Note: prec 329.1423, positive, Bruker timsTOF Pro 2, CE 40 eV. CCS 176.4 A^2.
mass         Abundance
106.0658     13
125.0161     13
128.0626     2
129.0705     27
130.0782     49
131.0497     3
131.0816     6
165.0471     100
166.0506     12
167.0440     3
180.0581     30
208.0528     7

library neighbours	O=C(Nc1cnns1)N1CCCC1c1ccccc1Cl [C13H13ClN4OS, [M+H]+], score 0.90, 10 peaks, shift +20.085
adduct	[M+H]+
formula	C19H21ClN2O
fragments	180.0581 C10H11ClN+; 165.0471 C10H10Cl+; 130.0782 C10H10+
smiles	NC(CC(=O)N1CCCC1c1ccc(Cl)cc1)c1ccccc1
